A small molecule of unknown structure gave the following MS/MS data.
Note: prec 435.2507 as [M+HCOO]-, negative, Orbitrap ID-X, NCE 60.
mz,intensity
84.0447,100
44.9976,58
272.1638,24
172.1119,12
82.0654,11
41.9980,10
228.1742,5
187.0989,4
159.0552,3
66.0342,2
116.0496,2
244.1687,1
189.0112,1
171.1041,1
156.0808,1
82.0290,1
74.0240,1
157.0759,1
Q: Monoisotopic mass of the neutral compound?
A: 390.2519
Q: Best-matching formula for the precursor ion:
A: C23H35N2O6-
Q: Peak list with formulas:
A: 44.9976 CHO2-; 41.9980 CNO-
Q: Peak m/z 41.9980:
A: CNO-
Q: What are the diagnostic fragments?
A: 41.9980 = cyanate
Q: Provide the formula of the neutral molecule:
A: C22H34N2O4
Q: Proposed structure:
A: COC(=O)CCCNC(=O)C(CC(C)C)NC(=O)c1ccc(C(C)(C)C)cc1
